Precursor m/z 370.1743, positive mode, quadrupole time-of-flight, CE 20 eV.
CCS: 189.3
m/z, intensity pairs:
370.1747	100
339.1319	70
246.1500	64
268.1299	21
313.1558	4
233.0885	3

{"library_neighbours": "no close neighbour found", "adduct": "[M+Na]+", "formula": "C18H25N3O4", "fragments": "339.1319 C17H20N2NaO4+, 313.1558 C18H21N2O3+, 268.1299 C12H18N3O4+, 246.1500 C15H20NO2+, 233.0885 C10H14N2NaO3+", "neutral_losses": "CH5N (methylamine) to 339.1319", "smiles": "CNC(=O)NC(=O)C(C)N1Cc2ccccc2OC2(CCOCC2)C1"}
